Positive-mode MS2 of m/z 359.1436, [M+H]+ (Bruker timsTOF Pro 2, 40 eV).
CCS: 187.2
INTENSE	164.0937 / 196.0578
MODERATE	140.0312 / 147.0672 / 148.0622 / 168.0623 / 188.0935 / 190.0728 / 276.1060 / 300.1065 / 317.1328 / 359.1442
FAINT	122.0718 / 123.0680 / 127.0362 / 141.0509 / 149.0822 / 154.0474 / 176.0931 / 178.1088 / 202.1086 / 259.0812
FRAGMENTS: 317.1328 C15H15F2N6+, 300.1065 C15H12F2N5+, 196.0578 C10H8F2NO+, 188.0935 C9H10N5+, 178.1088 C8H12N5+, 168.0623 C9H8F2N+, 148.0622 C6H6N5+, 140.0312 C7H4F2N+
FORMULA: C17H16F2N6O
RDBE: 12
SMILES: Cc1nc(NC2CC(=O)N(c3c(F)cccc3F)C2)c2cnn(C)c2n1
NAME: 1-(2,6-difluorophenyl)-4-({1,6-dimethyl-1H-pyrazolo[3,4-d]pyrimidin-4-yl}amino)pyrrolidin-2-one
